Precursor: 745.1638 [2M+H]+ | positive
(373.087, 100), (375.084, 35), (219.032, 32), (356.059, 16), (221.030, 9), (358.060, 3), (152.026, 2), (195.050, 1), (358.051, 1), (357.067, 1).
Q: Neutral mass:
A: 372.0789
Q: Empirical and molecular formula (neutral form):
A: C18H14ClFN4O2
Q: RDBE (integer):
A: 13
Q: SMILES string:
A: Cc1c(C(=O)Nc2ccc(C(N)=O)cc2F)cnn1-c1cccc(Cl)c1
Q: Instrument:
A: Bruker timsTOF Pro 2
Q: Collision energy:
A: 20/40/60 eV combined
Q: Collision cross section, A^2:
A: 262.8
